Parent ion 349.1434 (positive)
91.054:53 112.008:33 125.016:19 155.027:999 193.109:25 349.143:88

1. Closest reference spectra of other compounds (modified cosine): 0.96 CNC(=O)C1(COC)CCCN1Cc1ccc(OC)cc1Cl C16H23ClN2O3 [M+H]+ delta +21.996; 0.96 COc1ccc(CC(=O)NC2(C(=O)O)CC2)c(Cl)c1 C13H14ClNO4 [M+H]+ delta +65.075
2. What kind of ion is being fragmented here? [M+H]+
3. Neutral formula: C17H21ClN4O2
4. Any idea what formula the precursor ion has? C17H22ClN4O2+
5. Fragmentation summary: 155.027 C8H8ClO+, 112.008 C6H5Cl+, 91.054 C7H7+
6. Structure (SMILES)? COc1ccc(CN2CCN(c3nccc(OC)n3)CC2)c(Cl)c1
7. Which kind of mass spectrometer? Bruker timsTOF Pro 2
8. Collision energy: stepped 20/40/60 eV
9. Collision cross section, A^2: 184.2
